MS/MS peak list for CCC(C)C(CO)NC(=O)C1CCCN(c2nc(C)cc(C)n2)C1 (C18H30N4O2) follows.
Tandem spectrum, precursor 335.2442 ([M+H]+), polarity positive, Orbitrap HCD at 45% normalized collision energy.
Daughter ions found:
s, > 30 %: [190.134	218.129]
m, 5–30 %: [136.087	162.103	168.139	217.145]
w, ≤ 5 %: [125.071	150.103	194.154	200.119	236.140]
